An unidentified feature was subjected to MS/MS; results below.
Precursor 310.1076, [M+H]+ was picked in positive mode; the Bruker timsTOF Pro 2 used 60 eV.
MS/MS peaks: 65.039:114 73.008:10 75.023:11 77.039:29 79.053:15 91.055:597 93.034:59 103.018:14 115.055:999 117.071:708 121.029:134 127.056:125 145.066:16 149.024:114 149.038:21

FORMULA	C18H15NO4
SMILES	O=C(O)c1ccc(C(=O)NCCc2cc3ccccc3o2)cc1
NAME	4-{[2-(1-benzofuran-2-yl)ethyl]carbamoyl}benzoic acid
